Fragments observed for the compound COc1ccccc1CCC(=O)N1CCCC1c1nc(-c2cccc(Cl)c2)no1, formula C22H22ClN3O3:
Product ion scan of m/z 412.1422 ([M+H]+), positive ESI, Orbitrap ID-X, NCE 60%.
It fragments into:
mz_values = [70.0648, 91.0538, 93.0695, 105.0695, 109.0644, 119.0600, 121.0644, 135.0800]
intensity_values = [1.00, 0.16, 0.08, 0.05, 0.07, 0.04, 0.75, 0.18]
annotation = ["C4H8N+", "C7H7+", "C7H9+", "C8H9+", "C7H9O+", "C7H7N2+", "C8H9O+", "C9H11O+"]
